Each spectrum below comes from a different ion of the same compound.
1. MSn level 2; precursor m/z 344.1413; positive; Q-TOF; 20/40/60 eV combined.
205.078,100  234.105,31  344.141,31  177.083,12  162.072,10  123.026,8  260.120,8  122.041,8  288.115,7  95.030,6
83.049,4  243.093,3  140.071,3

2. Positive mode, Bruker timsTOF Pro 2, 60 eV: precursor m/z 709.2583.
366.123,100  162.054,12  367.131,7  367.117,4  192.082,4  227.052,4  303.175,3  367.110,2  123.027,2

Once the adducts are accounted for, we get 343.1340 from 344.1413 as [M+H]+; 343.1345 from 709.2583 as [2M+Na]+.
formula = C18H18FN3O3
fragments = from the [M+H]+ precursor, 288.115 C15H15FN3O2+; 260.120 C14H15FN3O+; 234.105 C12H13FN3O+; 205.078 C11H10FN2O+; 177.083 C10H10FN2+
smiles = C#CCOC(C)C(=O)N1CC(C)(c2nnc(-c3cccc(F)c3)o2)C1
name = 1-{3-[5-(3-fluorophenyl)-1,3,4-oxadiazol-2-yl]-3-methylazetidin-1-yl}-2-(prop-2-yn-1-yloxy)propan-1-one
